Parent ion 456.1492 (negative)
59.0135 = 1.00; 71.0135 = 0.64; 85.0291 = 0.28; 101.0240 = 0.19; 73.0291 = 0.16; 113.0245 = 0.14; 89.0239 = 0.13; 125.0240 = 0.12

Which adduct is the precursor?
[M-H]-
What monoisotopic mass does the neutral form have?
457.1584
State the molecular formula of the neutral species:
C20H27NO11
Peak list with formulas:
125.0240 C6H5O3-, 113.0245 C5H5O3-, 101.0240 C4H5O3-, 89.0239 C3H5O3-, 85.0291 C4H5O2-, 73.0291 C3H5O2-, 71.0135 C3H3O2-, 59.0135 C2H3O2-
What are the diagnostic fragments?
113.0245 = hexuronic-acid or hexose ring fragment; 59.0135 = acetate or sugar cross-ring ion
What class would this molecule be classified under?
Carbohydrates and carbohydrate conjugates
NP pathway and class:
Amino acids and Peptides > Amino acid glycosides
Annotation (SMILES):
OC1C(O)C(COC2OC(CO)C(O)C(O)C2O)OC(OC(C#N)c2ccccc2)C1O
Producing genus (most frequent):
Prunus
Instrument:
Orbitrap ID-X
Energy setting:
NCE 60
